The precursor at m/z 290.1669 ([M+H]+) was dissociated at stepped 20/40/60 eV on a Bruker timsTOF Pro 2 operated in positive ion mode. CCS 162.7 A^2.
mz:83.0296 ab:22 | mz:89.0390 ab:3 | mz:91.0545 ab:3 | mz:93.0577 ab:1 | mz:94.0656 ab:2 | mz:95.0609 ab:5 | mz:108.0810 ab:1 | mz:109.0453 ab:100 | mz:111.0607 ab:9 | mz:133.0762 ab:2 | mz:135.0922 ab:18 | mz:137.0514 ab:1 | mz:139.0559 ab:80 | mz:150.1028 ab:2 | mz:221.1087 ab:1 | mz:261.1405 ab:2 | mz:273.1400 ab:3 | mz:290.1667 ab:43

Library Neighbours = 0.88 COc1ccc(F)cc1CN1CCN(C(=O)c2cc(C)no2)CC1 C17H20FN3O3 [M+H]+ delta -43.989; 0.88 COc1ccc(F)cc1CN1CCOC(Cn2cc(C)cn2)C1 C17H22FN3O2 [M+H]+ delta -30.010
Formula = C16H20FN3O
Smiles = COc1ccc(F)cc1CN1CCCC1c1cnn(C)c1
